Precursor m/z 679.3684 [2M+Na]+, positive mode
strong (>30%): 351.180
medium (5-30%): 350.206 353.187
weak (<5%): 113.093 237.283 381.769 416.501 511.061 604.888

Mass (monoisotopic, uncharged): 328.1899
Which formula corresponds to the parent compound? C18H24N4O2
Substructure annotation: amide, pyrrolidine, furan
Putative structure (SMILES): Cc1occc1C(=O)N1CC(c2nc(C(C)C)n[nH]2)C(C2CC2)C1
Structure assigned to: 5-[(3R,4R)-4-cyclopropyl-1-(2-methylfuran-3-carbonyl)pyrrolidin-3-yl]-3-(propan-2-yl)-1H-1,2,4-triazole
Which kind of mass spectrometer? Bruker timsTOF Pro 2
Collision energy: 60 eV
Collision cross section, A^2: 261.5
